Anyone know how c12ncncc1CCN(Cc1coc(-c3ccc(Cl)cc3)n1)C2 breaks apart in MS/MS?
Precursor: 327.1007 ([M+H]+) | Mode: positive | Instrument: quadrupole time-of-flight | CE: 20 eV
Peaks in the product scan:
TALL, above 30% of base peak: 327.102 [C17H16ClN4O+]; 194.037 [C10H9ClNO+]; 192.022 [C10H7ClNO+]; 135.080; 134.072 [C7H8N3+] | MEDIUM, 5-30%: 164.027 [C9H7ClN+]; 137.016
Collision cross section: 181.1
